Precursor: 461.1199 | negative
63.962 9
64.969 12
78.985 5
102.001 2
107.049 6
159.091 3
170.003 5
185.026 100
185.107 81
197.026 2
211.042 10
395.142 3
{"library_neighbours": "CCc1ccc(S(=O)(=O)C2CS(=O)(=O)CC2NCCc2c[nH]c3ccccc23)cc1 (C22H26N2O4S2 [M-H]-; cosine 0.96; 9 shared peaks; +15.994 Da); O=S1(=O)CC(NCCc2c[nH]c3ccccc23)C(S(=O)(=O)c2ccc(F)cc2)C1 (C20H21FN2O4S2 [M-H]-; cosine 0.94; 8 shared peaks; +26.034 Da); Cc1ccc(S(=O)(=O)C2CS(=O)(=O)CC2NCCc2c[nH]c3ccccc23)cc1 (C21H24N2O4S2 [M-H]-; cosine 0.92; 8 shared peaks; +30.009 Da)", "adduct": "[M-H]-", "candidate_formulas": "C22H26N2O5S2 (-2.5 ppm), C11H27F4N6O3PS2 (+2.6 ppm), C19H27ClF4O4S (+3.7 ppm); 175 CHNOPSFCl formulas within 5 ppm", "formula": "C22H26N2O5S2", "smiles": "COc1ccc(S(=O)(=O)C2CS(=O)(=O)CC2NCCc2c[nH]c3ccccc23)cc1C", "instrument": "Orbitrap ID-X", "collision_energy": "NCE 30"}
